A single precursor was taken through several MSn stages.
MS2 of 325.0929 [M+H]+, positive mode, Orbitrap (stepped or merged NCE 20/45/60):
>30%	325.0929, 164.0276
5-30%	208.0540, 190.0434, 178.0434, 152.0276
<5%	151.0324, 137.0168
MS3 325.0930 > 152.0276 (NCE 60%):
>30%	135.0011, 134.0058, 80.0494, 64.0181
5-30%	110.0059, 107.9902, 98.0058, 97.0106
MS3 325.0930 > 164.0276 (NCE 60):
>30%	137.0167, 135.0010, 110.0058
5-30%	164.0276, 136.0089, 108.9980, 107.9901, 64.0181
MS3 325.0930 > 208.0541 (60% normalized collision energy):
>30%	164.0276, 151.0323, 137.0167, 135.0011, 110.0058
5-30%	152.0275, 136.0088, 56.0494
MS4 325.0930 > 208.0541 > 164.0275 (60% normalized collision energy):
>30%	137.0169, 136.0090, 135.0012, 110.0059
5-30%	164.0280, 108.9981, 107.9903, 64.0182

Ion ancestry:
C14H15F2N4OS+ -(C8H9F2NO)-> C6H6N3S+
C14H15F2N4OS+ -(C7H9F2NO)-> C7H6N3S+
What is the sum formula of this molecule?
C14H14F2N4OS
Can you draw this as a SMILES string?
O=C(NC1CN(c2ncnc3ccsc23)C1)C1CC(F)(F)C1
